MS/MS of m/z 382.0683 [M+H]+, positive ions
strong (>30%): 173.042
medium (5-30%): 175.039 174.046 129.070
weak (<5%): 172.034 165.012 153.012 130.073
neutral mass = 381.0606
formula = C19H15N3O2S2
precursor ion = C19H16N3O2S2+
fragments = 173.042 C11H9S+
smiles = c1ccc(C(NC(=O)Cn2cnc3ccsc3c2=O)c2cccs2)cc1
instrument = Bruker timsTOF Pro 2
collision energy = 40 eV
ccs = 194.7
